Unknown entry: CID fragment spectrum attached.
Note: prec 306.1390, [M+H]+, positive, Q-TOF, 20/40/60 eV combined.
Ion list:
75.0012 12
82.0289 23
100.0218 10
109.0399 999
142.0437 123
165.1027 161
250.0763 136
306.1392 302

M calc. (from [M+H]+): 306.1390 - 1.0073 = 305.1317 Da
Mass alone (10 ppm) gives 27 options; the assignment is C14H19N5OS, error +2.3 ppm, RDBE 8.
How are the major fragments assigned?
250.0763 C10H12N5OS+, loss of butene (C4H8)
165.1027 C9H13N2O+, loss of C5H7N3S
142.0437 C5H8N3S+, loss of C9H12N2O
109.0399 C5H5N2O+, loss of C9H15N3S
These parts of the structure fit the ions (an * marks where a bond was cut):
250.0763 *n1ncc(C(=O)Nc2nnc(C3CC3)s2)c1C
165.1027 *C(=O)c1cnn(C(C)(C)C)c1C
142.0437 *Nc1nnc(C2CC2)s1
109.0399 *C(=O)c1cnn(*)c1C
Our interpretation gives 1-tert-butyl-N-(5-cyclopropyl-1,3,4-thiadiazol-2-yl)-5-methyl-1H-pyrazole-4-carboxamide (C14H19N5OS): Cc1c(C(=O)Nc2nnc(C3CC3)s2)cnn1C(C)(C)C
